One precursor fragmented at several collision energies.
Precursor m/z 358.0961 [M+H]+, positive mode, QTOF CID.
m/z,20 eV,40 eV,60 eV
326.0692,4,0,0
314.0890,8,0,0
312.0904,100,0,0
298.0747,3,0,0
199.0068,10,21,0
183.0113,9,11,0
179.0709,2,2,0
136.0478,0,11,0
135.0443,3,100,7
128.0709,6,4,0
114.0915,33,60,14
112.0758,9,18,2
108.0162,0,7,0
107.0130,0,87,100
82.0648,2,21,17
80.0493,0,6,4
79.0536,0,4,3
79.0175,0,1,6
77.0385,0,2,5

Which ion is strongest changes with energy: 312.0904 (C14H18NO5S+) at the low end, 107.0130 (C6H3O2+) at the high end.
Q: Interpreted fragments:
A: 312.0904 C14H18NO5S+; 199.0068 C8H7O4S+; 183.0113 C8H7O3S+; 135.0443 C8H7O2+; 114.0915 C6H12NO+; 112.0758 C6H10NO+; 107.0130 C6H3O2+; 82.0648 C5H8N+
Q: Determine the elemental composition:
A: C15H19NO7S
Q: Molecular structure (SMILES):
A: COCC1(C(=O)O)CCCN1S(=O)(=O)c1cccc2c1OCCO2
